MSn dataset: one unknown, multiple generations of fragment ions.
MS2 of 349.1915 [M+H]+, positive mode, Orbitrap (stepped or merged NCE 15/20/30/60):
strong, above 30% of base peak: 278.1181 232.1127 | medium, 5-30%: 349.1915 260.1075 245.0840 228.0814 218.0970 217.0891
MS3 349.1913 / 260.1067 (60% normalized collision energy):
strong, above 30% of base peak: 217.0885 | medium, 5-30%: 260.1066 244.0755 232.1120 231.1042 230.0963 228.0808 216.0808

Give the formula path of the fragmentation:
C22H25N2O2+, minus C4H11NO gives C18H14NO+
Q: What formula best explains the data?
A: C22H24N2O2
Q: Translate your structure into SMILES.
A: Cc1ccc(C(=CCN2CCCC2)c2cccc(C=CC(=O)O)n2)cc1
Q: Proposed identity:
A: Acrivastine
